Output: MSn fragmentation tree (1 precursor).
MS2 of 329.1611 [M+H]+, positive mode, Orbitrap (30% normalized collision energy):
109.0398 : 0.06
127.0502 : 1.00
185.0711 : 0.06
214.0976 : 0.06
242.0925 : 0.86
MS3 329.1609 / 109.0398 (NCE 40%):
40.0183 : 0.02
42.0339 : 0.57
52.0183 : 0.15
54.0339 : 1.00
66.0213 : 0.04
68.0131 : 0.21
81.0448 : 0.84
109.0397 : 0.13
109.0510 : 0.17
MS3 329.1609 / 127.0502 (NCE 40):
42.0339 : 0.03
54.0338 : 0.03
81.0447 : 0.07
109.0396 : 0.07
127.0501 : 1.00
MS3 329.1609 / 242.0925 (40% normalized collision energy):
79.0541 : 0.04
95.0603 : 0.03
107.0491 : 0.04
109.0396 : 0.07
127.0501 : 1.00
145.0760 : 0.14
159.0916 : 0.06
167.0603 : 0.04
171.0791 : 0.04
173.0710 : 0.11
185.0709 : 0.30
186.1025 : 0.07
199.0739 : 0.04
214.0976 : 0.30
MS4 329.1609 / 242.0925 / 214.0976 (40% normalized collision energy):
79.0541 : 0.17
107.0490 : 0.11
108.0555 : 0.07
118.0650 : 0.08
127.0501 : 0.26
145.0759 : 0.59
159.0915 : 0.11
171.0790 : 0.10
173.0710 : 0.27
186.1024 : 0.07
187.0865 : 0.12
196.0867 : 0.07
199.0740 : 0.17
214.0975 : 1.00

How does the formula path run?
C17H21N4O3+, minus C12H16N2O2 gives C5H5N2O+
C17H21N4O3+, minus C4H9NO gives C13H12N3O2+, minus CO gives C12H12N3O+
Neutral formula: C17H20N4O3
2D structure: Cc1ccc(NC(=O)c2cn(C)cn2)cc1C(=O)N1CCOCC1
